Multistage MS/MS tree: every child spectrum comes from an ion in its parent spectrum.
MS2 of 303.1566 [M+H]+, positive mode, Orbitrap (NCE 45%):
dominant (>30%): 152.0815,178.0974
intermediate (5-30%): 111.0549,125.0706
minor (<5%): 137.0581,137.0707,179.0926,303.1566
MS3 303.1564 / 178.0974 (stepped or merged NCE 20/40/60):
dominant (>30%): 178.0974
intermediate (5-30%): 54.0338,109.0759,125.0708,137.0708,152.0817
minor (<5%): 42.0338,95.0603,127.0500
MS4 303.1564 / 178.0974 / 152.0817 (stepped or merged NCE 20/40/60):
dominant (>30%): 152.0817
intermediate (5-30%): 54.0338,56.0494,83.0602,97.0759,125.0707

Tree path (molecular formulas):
C14H19N6O2+, minus C5H7N3O gives C9H12N3O+, minus C2H2 gives C7H10N3O+
Q: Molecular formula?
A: C14H18N6O2
Q: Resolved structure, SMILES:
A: COc1cc(N2CCN(c3nccn(C)c3=O)CC2)ncn1
